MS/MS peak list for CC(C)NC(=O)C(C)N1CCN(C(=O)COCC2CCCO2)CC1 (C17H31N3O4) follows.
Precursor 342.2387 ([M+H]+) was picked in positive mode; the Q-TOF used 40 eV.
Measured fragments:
M/Z	abundance	ion
85.0647	0.23	C5H9O+
113.1079	0.19	C6H13N2+
115.0759	0.05	C6H11O2+
125.1081	0.21	C7H13N2+
171.1133	0.23	C8H15N2O2+
186.1134	0.09	C9H16NO3+
212.1283	0.11	C11H18NO3+
255.1711	1.00	C13H23N2O3+
Collision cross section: 183.4
